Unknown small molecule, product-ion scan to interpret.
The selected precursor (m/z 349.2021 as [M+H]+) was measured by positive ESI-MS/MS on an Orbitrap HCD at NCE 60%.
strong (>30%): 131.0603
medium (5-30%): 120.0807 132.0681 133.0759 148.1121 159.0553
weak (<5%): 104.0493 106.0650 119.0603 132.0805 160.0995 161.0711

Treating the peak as [M+H]+ leaves a neutral of 349.2021 - 1.0073 = 348.1948 Da.
Against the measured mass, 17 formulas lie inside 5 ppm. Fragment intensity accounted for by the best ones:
C21H24N4O -0.5 ppm, 100%
C11H22F2N10O +0.6 ppm, 29%
C16H24F4N4 +3.2 ppm, 29%
C18H25FN4O2 -3.8 ppm, 100%
C14H21FN10 +3.9 ppm, 92%
Result: C21H24N4O (-0.5 ppm, RDBE 12). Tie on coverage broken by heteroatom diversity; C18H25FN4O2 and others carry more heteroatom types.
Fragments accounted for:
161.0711 C9H9N2O+, loss of C12H16N2
159.0553 C9H7N2O+, loss of C12H18N2
148.1121 C10H14N+, loss of C11H11N3O
133.0759 C8H9N2+, loss of C13H16N2O
132.0681 C8H8N2+, loss of C13H17N2O
131.0603 C8H7N2+, loss of C13H18N2O
120.0807 C8H10N+, loss of C13H15N3O
Structure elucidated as N1(c2ccccc2)CCN(C(=O)Cc2c[nH]c3ncccc23)C(CC)C1; its formula is C21H24N4O.
